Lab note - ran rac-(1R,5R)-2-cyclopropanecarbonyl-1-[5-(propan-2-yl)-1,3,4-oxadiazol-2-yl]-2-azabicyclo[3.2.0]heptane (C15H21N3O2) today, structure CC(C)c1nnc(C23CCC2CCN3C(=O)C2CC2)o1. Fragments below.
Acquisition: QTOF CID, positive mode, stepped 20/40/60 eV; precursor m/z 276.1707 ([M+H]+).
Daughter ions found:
276.1714  55; 208.1453  100; 206.1295  27; 191.1184  5; 164.1075  5
153.1031  7; 138.1031  19; 127.0871  6; 121.0765  10; 96.0810  54
82.0651  23; 69.0337  13
CCS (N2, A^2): 165.0
